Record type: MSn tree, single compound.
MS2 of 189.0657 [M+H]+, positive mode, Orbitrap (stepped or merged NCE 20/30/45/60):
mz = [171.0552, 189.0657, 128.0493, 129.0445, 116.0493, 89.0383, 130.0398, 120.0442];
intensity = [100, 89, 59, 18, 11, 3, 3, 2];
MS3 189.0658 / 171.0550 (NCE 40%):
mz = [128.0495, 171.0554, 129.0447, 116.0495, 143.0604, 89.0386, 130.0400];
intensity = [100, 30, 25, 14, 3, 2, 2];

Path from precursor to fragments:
C10H9N2O2+, minus H2O gives C10H7N2O+
{"formula": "C10H8N2O2", "smiles": "Nc1c(C(=O)O)cnc2ccccc12"}
